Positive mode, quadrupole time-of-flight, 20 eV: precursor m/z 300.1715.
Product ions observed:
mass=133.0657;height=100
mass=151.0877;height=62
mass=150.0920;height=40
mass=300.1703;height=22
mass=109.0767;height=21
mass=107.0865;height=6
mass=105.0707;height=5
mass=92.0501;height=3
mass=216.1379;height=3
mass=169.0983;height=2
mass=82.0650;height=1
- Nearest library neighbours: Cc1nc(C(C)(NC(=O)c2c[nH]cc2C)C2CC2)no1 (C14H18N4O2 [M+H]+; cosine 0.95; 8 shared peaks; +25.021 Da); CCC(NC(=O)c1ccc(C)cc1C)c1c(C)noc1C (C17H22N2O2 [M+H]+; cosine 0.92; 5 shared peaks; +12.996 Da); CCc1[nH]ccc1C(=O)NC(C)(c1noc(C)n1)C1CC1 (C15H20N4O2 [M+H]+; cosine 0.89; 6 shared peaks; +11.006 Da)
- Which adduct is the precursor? [M+H]+
- What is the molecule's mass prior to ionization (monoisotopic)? 299.1634
- Predicted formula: C17H21N3O2
- What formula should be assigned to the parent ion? C17H22N3O2+
- Key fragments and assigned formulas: 151.0877 C8H11N2O+; 150.0920 C9H12NO+; 133.0657 C9H9O+
- Equivalents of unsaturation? 9
- Best-matching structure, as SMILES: o1nc(C(C)(NC(=O)c2cc(C)ccc2C)C2CC2)nc1C
